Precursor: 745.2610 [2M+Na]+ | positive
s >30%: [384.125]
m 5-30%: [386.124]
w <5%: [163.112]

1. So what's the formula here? C19H23NO4S
2. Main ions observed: 384.125 C19H23NNaO4S+
3. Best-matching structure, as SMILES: CCCOc1ccc(CNC(=O)c2ccccc2S(C)(=O)=O)c(C)c1
4. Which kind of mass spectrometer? Bruker timsTOF Pro 2
5. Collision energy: 20/40/60 eV combined
6. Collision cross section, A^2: 260.9
